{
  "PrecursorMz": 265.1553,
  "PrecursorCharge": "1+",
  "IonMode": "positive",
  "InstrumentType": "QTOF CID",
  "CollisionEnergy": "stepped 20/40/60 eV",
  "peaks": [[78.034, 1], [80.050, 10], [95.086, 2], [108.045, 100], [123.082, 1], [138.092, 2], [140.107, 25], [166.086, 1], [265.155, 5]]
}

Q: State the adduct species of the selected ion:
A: [M+H]+
Q: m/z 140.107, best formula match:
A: C8H14NO+
Q: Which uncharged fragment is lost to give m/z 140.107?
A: C6H7NO2
Q: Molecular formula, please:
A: C14H20N2O3
Q: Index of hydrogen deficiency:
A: 6
Q: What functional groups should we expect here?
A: carboxylic acid, amide, piperidine
Q: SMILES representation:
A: Cn1cccc1C(=O)N1CCCCC1CCC(=O)O
